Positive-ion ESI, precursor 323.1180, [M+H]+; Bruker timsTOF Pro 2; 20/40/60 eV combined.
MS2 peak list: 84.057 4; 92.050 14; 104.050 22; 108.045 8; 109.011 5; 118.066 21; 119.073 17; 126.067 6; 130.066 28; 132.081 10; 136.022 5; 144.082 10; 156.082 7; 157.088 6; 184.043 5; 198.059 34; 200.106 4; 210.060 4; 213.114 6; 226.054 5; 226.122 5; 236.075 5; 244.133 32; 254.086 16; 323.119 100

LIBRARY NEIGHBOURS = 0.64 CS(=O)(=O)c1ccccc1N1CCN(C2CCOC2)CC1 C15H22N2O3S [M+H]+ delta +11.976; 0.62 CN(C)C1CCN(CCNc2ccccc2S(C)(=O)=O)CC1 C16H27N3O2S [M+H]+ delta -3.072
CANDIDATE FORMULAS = C14H16ClFN6 (-0.5 ppm), C14H18N4O3S (+2.4 ppm), C12H20F2N4S2 (+3.0 ppm), C13H23Cl2F3O (+9.1 ppm), C11H20Cl2N6O (+9.8 ppm); 62 CHNOPSFCl formulas within 10 ppm
FORMULA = C14H18N4O3S
GROUPS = sulfone; aniline nitrogen; benzene ring; morpholine
SMILES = CS(=O)(=O)c1ccccc1N1CCOC(Cn2cncn2)C1
